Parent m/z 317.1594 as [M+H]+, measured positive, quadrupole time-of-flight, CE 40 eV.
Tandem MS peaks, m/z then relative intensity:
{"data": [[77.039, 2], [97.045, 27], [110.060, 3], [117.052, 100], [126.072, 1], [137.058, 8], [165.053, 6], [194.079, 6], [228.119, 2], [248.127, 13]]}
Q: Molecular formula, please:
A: C14H19F3N4O
Q: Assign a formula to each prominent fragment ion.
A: 248.127 C12H17F3NO+; 165.053 C7H8F3O+; 137.058 C6H8F3+; 117.052 C6H7F2+; 97.045 C6H6F+
Q: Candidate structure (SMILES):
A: n1ccn(C2CCCN(C(=O)C3(C(F)(F)F)CCCC3)C2)n1
